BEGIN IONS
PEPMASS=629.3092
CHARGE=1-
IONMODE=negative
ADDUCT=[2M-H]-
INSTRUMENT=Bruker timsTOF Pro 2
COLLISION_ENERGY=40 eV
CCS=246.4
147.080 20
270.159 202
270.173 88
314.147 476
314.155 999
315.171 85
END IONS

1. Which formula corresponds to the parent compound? C17H21N3O3
2. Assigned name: rac-(3aR,7aR)-2-(2-cyclopropylpyrimidine-4-carbonyl)-octahydro-1H-isoindole-3a-carboxylic acid
3. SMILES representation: O=C(c1ccnc(C2CC2)n1)N1CC2CCCCC2(C(=O)O)C1
